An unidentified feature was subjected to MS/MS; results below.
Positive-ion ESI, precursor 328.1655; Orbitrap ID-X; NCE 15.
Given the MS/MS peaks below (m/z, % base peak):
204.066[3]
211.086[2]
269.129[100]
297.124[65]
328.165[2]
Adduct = [M+H]+
Formula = C18H21N3O3
Smiles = CNC(=O)C1(NC(=O)c2cc3ccccc3c(OC)n2)CCCC1
